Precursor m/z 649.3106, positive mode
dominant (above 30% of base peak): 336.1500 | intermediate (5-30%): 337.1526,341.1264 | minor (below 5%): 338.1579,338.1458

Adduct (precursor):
[2M+Na]+
Write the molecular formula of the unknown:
C15H21F2N3O2
What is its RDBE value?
6
MS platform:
Bruker timsTOF Pro 2
Energy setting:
20 eV
CCS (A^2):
247.5
